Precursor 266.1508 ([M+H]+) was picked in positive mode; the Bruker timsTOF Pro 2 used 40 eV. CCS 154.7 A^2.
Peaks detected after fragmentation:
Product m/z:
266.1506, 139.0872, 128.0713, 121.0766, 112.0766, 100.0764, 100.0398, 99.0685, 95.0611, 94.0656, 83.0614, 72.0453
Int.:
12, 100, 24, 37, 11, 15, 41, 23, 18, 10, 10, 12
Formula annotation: C13H19N3O3. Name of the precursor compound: 3-{2-[(4-methyl-1H-pyrazol-1-yl)methyl]morpholin-4-yl}oxolan-2-one. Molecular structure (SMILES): Cc1cnn(CC2CN(C3CCOC3=O)CCO2)c1.
